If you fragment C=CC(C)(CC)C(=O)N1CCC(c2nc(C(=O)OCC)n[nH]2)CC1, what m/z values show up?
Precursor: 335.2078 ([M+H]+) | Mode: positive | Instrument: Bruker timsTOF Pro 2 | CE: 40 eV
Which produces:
>30% | 83.0863 [C6H11+], 179.0933 [C8H11N4O+], 225.1348 [C10H17N4O2+]
5-30% | 94.0653 [C6H8N+], 111.0923, 123.0922, 153.1141 [C7H13N4+], 162.0664 [C8H8N3O+], 197.1040 [C8H13N4O2+], 205.0727 [C9H9N4O2+]
<5% | 82.0657 [C5H8N+], 95.0729 [C6H9N+], 96.0814 [C6H10N+], 136.0871 [C7H10N3+], 180.0775 [C8H10N3O2+], 223.1204 [C10H15N4O2+]
Collision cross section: 180.7
